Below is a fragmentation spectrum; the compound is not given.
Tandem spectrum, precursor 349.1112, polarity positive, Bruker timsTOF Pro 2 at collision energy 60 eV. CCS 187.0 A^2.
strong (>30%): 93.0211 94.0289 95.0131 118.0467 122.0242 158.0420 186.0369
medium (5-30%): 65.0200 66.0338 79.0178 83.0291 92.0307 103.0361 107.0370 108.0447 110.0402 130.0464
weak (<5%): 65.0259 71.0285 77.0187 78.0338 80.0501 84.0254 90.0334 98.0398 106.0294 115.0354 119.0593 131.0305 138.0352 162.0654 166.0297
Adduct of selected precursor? [M+H]+
Calculate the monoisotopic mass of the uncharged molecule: 348.1034
State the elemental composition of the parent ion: C16H15F2N4O3+
Label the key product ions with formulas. 186.0369 C8H6F2NO2+, 158.0420 C7H6F2NO+, 130.0464 C6H6F2N+, 122.0242 C6H4NO2+, 110.0402 C6H5FN+, 94.0289 C5H4NO+, 79.0178 C5H3O+, 66.0338 C4H4N+
Determine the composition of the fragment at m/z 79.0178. C5H3O+
Loss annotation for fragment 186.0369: C8H9N3O
Which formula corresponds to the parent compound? C16H14F2N4O3
Sum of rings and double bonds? 11
Which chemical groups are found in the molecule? amide, pyridine, furan, pyrazole
Any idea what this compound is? 6-(2,2-difluoroethoxy)-N-[3-(furan-2-yl)-1-methyl-1H-pyrazol-5-yl]pyridine-3-carboxamide
Elucidated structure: Cn1nc(-c2ccco2)cc1NC(=O)c1ccc(OCC(F)F)nc1
